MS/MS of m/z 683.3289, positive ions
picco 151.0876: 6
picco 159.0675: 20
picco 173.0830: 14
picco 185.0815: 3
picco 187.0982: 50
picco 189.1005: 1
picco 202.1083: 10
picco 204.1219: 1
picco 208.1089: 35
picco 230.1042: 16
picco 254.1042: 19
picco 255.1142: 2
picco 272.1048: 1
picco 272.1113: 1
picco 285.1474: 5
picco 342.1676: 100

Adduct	[2M+H]+
Neutral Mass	341.1600
Formula	C16H19N7O2
Fragments	342.1676 C16H20N7O2+, 208.1089 C10H14N3O2+, 187.0982 C10H11N4+
Smiles	Cn1c(N2CCC(Nc3ncnn4cccc34)C2)cc(=O)n(C)c1=O
Instrument	Bruker timsTOF Pro 2
Collision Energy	60 eV
Ccs	235.4
